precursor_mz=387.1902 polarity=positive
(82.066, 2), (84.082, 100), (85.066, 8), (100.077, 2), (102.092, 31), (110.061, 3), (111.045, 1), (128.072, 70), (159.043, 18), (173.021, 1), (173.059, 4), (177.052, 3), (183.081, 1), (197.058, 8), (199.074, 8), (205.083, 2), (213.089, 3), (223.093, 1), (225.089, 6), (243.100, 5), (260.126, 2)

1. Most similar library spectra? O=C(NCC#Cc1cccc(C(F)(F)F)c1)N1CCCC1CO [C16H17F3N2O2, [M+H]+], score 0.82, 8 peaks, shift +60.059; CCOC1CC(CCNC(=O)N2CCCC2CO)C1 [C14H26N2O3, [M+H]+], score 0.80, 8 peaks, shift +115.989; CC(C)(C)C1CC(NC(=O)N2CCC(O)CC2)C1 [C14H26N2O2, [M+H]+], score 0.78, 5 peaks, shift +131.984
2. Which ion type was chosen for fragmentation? [M+H]+
3. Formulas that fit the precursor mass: C19H25F3N2O3 (+3.1 ppm), C15H32FN2O4PS (+6.4 ppm), C13H31ClN6O3S (-9.7 ppm); 86 CHNOPSFCl formulas within 10 ppm
4. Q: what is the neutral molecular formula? C19H25F3N2O3
5. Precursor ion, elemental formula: C19H26F3N2O3+
6. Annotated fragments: 128.072 C6H10NO2+; 102.092 C5H12NO+; 84.082 C5H10N+
7. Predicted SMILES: O=C(NCC1(c2cccc(C(F)(F)F)c2)CCOCC1)N1CCCC(O)C1
8. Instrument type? Bruker timsTOF Pro 2
9. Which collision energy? 40 eV
10. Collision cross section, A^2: 183.2
